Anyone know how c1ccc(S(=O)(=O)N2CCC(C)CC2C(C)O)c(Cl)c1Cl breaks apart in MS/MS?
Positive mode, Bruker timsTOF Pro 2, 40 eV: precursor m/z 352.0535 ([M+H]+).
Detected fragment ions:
96.0815	0.11
98.0969	0.16
110.0970	1.00
124.1124	0.20
125.1198	0.10
144.9610	0.75
172.9672	0.37
208.9229	0.29
